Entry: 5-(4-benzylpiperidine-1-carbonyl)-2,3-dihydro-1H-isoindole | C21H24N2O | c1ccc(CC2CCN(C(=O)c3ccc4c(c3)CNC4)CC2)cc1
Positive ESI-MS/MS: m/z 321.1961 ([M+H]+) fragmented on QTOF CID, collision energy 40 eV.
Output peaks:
medium (5-30%): m/z 118.066,120.081,148.076,294.184
large (30-100%): m/z 91.054,119.050,146.061,321.197
CCS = 201.7
